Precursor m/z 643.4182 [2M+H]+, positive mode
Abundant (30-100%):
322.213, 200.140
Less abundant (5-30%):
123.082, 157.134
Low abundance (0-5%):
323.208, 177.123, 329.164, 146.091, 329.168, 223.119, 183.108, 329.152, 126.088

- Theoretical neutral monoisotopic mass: 321.2052
- From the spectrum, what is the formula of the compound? C17H27N3O3
- rdbe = 6
- Structure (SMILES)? Cc1cc(C(C)NC(=O)NCC(=O)NC2CCCCC2)c(C)o1
- MS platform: Bruker timsTOF Pro 2
- Collision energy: 20 eV
- CCS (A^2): 259.3
